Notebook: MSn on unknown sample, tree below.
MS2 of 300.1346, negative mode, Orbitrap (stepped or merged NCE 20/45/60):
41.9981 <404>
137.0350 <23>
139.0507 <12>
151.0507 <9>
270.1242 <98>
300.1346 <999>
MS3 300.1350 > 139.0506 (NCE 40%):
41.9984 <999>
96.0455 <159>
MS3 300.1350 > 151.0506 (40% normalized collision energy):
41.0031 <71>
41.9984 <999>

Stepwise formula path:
C16H18N3O3- -(C10H11NO)-> C6H7N2O2-
C16H18N3O3- -(C9H11NO)-> C7H7N2O2-
Q: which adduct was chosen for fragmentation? [M-H]-. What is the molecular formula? C16H19N3O3. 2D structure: O=c1cc(C2CCN(CC(O)c3ccccc3)C2)[nH]c(=O)[nH]1.
